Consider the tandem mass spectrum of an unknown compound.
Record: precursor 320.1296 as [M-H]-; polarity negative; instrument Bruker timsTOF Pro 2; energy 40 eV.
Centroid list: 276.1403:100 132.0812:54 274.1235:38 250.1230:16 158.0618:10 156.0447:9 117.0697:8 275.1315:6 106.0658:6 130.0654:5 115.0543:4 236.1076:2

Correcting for [M-H]-, the parent compound comes out at 320.1296 + 1.0073 = 321.1369 Da.
Q: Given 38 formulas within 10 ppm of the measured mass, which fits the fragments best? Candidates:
C20H19NO3 +1.2 ppm, 100%
C10H17F2N7O3 +2.4 ppm, 100%
C14H20N5O2P +4.4 ppm, 100%
C13H16FN7O2 +6.0 ppm, 100%
Candidate C20H19NO3 preferred (+1.2 ppm, RDBE 12); candidates such as C10H17F2N7O3 achieve the same coverage only with more heteroatom kinds.
MS2 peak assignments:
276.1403 C19H18NO-, loss of carbon dioxide (CO2)
274.1235 C19H16NO-, loss of formic acid (or H2O + CO) (CH2O2)
250.1230 C17H16NO-, loss of C3H2O2
158.0618 C10H8NO-, loss of C10H10O2
132.0812 C9H10N-, loss of C11H8O3
Structure: O=C(Nc1ccc(C2CC2C(=O)O)cc1)c1ccc2c(c1)CCC2 (C20H19NO3).
